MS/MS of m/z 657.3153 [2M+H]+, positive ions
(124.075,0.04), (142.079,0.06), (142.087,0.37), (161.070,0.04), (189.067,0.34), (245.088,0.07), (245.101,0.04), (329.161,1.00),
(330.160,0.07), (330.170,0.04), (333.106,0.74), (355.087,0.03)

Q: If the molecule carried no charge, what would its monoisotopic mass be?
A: 328.1535
Q: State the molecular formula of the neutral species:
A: C17H20N4O3
Q: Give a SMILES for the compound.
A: CCn1c(=O)[nH]c2ccc(C(=O)N3CC(N4CCCC4=O)C3)cc21
Q: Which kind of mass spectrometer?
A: Bruker timsTOF Pro 2
Q: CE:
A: stepped 20/40/60 eV
Q: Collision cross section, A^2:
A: 250.1
